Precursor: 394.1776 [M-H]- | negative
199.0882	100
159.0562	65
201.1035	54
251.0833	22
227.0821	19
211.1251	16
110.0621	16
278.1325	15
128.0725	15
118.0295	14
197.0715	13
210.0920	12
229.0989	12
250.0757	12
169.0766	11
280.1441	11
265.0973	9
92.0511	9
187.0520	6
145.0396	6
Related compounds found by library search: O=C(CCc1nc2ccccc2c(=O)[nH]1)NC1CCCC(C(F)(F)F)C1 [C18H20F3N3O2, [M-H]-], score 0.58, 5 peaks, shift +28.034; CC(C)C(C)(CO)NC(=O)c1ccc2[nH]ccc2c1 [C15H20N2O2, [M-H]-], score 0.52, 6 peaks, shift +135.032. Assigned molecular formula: C22H25N3O4. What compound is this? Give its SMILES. CC(C)(C(=O)Nc1cccc(C(=O)N2CCCCC2C(=O)O)c1)c1cccnc1. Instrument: Bruker timsTOF Pro 2. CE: 60 eV. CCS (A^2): 195.4.
